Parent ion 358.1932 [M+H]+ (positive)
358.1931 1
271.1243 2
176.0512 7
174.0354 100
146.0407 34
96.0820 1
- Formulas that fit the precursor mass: C12H26ClF2N7O (+1.1 ppm), C20H24FN3O2 (+1.9 ppm), C10H25F2N9OS (-3.2 ppm), C15H25ClFN7 (+4.3 ppm), C16H20FN9 (+9.4 ppm); 48 CHNOPSFCl formulas within 10 ppm
- Formula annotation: C20H24FN3O2
- Please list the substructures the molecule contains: amide; tertiary amine; benzene ring; pyridine; piperidine; morpholine; aryl fluoride
- Assigned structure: O=C(c1cnc2ccc(F)cc2c1)N1CCC(CN2CCOCC2)CC1
- Instrument: Bruker timsTOF Pro 2
- Which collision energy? 40 eV
- Collision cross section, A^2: 186.2
